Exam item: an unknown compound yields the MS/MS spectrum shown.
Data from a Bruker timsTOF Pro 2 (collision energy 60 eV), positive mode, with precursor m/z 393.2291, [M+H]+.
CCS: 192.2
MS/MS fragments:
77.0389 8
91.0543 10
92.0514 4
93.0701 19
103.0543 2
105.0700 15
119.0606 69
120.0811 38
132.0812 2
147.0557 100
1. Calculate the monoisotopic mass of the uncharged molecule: 392.2212
2. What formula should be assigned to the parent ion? C23H29N4O2+
3. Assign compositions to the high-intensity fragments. 147.0557 C8H7N2O+; 120.0811 C8H10N+; 119.0606 C7H7N2+; 105.0700 C8H9+; 93.0701 C7H9+
4. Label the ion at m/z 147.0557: C8H7N2O+
5. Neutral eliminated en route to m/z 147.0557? C15H22N2O
6. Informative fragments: 91.0543 = benzyl/tropylium; 77.0389 = phenyl
7. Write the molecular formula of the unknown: C23H28N4O2
8. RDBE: 12
9. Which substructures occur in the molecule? amide, tertiary amine, benzene ring, piperidine, imidazole
10. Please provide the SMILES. CC1CCCN(Cc2ccccc2CNC(=O)Cn2c(=O)[nH]c3ccccc32)C1
